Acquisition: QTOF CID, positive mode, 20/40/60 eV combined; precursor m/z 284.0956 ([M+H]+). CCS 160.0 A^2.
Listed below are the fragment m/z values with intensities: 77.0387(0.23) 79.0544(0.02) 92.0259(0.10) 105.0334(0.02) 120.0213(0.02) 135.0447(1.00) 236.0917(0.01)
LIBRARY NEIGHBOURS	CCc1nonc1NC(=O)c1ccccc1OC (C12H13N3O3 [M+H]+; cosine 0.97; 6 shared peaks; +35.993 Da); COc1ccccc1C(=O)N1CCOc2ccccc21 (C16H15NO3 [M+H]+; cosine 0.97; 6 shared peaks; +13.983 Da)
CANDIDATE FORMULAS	C11H11F2N5O2 (+0.9 ppm), C13H17NO4S (+1.7 ppm), C11H19F2NOS2 (+2.5 ppm), C8H12F3N5O3 (-3.2 ppm), C11H20ClFNO2P (-7.4 ppm); 26 CHNOPSFCl formulas within 10 ppm
FORMULA	C13H17NO4S
FRAGMENTS	135.0447 C8H7O2+; 92.0259 C6H4O+; 77.0387 C6H5+
DIAGNOSTIC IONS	135.0447 = methylenedioxybenzyl or methoxybenzoyl, 77.0387 = phenyl
RDBE	6
GROUPS	carboxylic acid, amide, methoxy, thioether, benzene ring
SMILES	COc1ccccc1C(=O)NC(CCSC)C(=O)O
